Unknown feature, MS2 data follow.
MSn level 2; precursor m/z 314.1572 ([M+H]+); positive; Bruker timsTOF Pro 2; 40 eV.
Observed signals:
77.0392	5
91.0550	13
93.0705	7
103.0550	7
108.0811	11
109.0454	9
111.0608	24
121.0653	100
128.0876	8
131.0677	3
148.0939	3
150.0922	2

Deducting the [M+H]+ adduct from the precursor gives 314.1572 - 1.0073 = 313.1499 Da.
formula_candidates=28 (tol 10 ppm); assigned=C16H21F2NO3; error=+3.1 ppm; rdbe=6
Given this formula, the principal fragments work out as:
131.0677 C7H9F2+, loss of C9H13NO3
128.0876 C7H11FN+, loss of C9H11FO3
121.0653 C8H9O+, loss of C8H13F2NO2
111.0608 C7H8F+, loss of C9H14FNO3
109.0454 C4H7F2O+, loss of C12H15NO2
108.0811 C7H10N+, loss of C9H12F2O3
103.0550 C5H8FO+, loss of C11H14FNO2
Interpreted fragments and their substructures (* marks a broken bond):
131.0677 *CC1(*)CCC(F)(F)CC1
121.0653 *C(C)c1cccc(O)c1
On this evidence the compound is N-[(4,4-difluoro-1-hydroxycyclohexyl)methyl]-2-(3-hydroxyphenyl)propanamide (C16H21F2NO3), SMILES CC(C(=O)NCC1(O)CCC(F)(F)CC1)c1cccc(O)c1.
The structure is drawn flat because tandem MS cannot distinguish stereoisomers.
